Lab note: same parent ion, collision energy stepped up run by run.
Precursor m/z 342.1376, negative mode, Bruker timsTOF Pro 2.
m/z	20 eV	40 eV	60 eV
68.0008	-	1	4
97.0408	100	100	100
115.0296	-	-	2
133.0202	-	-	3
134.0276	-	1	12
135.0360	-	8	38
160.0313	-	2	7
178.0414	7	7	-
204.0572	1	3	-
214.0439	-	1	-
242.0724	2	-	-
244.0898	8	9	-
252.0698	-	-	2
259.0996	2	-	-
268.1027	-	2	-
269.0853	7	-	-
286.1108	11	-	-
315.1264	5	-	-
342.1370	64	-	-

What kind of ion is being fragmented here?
[M-H]-
Base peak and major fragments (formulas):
286.1108 C14H13FN5O-; 135.0360 C7H4FN2-; 134.0276 C7H3FN2-; 97.0408 C4H5N2O-
Write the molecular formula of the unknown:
C17H18FN5O2
Compound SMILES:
CCc1nc(C2CCCCN2C(=O)c2cc(F)cc3[nH]cnc23)no1
